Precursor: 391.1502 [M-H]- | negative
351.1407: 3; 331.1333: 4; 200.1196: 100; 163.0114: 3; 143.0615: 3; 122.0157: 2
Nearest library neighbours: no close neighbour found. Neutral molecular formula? C18H19F3N6O. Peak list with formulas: 331.1333 C18H15N6O-, 200.1196 C12H14N3-, 143.0615 C9H7N2-. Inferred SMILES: O=C(Nc1cnn(CC(F)(F)F)c1)N1CCC(c2c[nH]c3ncccc23)CC1. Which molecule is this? 4-{1H-pyrrolo[2,3-b]pyridin-3-yl}-N-[1-(2,2,2-trifluoroethyl)-1H-pyrazol-4-yl]piperidine-1-carboxamide. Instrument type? Bruker timsTOF Pro 2. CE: 40 eV. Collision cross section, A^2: 198.5.
